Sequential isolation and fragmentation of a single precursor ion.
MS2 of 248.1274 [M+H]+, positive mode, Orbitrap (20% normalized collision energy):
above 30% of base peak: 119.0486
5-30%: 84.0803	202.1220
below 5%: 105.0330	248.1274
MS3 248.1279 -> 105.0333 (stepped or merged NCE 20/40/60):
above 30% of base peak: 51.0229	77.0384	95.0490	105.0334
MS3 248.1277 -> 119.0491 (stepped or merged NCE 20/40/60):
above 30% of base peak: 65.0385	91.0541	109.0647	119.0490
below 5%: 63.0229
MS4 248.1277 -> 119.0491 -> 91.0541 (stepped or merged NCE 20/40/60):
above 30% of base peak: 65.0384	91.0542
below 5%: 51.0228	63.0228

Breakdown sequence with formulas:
C14H18NO3+ -(C7H13NO2)-> C7H5O+
C14H18NO3+ -(C6H11NO2)-> C8H7O+ -(CO)-> C7H7+
Give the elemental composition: C14H17NO3. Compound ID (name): 1-(3-METHYLBENZOYL)PIPERIDINE-2-CARBOXYLIC ACID. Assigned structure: Cc1cccc(C(=O)N2CCCCC2C(=O)O)c1.
